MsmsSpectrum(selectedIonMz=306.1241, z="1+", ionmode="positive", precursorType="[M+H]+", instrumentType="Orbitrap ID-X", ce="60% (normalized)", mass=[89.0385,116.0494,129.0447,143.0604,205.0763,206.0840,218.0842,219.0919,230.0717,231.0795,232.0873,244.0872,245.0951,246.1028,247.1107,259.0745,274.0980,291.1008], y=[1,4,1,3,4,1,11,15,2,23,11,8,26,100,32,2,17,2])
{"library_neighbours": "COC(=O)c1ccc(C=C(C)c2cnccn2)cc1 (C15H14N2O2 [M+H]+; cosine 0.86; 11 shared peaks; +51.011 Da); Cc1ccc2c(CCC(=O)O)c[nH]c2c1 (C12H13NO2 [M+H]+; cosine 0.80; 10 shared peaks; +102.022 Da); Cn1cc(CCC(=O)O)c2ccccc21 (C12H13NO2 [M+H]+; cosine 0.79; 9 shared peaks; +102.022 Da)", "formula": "C18H15N3O2", "precursor_ion": "C18H16N3O2+", "fragments": "274.0980 C17H12N3O+; 246.1028 C16H12N3+; 232.0873 C15H10N3+", "neutral_losses": "CH4O (methanol) to 274.0980", "rdbe": "13", "smiles": "COC(=O)c1c(-c2ccccc2)nc2n(C)c3ccccc3n12"}
